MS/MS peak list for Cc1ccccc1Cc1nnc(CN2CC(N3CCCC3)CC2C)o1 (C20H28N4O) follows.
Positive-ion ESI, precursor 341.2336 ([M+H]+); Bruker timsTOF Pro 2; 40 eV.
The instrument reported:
80.050 2 C5H6N+
81.058 4 C5H7N+
96.081 100 C6H10N+
98.097 11 C6H12N+
111.092 2 C6H11N2+
112.100 5 C6H12N2+
125.108 14 C7H13N2+
167.156 15 C10H19N2+
Ion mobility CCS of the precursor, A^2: 185.8
